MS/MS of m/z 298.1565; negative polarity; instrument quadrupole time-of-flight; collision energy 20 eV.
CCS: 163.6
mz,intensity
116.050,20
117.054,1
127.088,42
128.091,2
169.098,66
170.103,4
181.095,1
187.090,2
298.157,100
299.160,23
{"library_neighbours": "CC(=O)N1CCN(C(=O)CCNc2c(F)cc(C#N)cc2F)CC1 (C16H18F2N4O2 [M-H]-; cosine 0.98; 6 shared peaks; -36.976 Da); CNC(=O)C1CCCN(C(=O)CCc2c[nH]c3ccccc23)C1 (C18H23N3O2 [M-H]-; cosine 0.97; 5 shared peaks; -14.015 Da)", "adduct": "[M-H]-", "neutral_mass": "299.1634", "formula": "C17H21N3O2", "precursor_ion": "C17H20N3O2-", "fragments": "169.098 C8H13N2O2-; 127.088 C6H11N2O-; 116.050 C8H6N-", "smiles": "NC(=O)C1CCCN(C(=O)CCc2c[nH]c3ccccc23)C1"}
